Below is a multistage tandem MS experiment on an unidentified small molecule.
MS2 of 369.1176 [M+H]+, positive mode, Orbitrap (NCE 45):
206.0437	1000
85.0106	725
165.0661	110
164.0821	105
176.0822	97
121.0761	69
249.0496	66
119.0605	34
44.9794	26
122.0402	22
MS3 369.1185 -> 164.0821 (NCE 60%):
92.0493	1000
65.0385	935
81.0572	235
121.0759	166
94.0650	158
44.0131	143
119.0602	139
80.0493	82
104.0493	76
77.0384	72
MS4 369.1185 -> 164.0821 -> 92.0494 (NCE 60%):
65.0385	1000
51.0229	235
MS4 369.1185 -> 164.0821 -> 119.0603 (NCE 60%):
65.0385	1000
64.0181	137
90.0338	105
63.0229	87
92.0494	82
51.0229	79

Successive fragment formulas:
C19H18FN4OS+ -(C11H8FNS)-> C8H10N3O+ -(CH3NO)-> C7H7N2+
FORMULA	C19H17FN4OS
SMILES	O=C(NCCc1csc(-c2ccc(F)cc2)n1)c1cc2c(nn1)CCC2
